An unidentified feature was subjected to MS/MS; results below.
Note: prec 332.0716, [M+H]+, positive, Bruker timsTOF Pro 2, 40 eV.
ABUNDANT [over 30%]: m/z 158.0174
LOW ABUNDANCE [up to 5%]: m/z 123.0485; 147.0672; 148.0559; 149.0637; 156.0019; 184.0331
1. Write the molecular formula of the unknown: C15H11ClFN5O
2. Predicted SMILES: N#Cc1cnc(NC2CCN(c3ccc(Cl)c(F)c3)C2=O)cn1
